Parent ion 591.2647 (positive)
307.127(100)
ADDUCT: [2M+Na]+
FORMULA: C13H20N2O5
INSTRUMENT: Bruker timsTOF Pro 2
COLLISION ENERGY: 20/40/60 eV combined
CCS: 246.8
